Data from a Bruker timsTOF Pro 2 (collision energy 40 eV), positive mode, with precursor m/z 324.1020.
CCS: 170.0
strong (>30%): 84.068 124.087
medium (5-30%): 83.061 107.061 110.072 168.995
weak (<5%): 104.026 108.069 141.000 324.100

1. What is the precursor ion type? [M+H]+
2. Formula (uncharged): C14H17N3O4S
3. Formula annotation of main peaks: 168.995 C7H5O3S+, 124.087 C6H10N3+, 110.072 C5H8N3+, 107.061 C6H7N2+
4. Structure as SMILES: COC(=O)c1cccc(S(=O)(=O)Nc2c(C)nn(C)c2C)c1
